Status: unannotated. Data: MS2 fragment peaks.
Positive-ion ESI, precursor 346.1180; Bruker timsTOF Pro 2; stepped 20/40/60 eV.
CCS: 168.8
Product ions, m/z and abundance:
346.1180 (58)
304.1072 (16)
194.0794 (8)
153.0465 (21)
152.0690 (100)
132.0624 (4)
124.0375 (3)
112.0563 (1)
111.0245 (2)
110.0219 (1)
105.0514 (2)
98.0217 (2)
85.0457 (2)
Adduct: [M+H]+
Formula: C15H15F4N3O2
Smiles: c1cc2oc(NC3CCC(C(F)(F)F)N(C(C)=O)C3)nc2cc1F
Name: 1-{5-[(5-fluoro-1,3-benzoxazol-2-yl)amino]-2-(trifluoromethyl)piperidin-1-yl}ethan-1-one
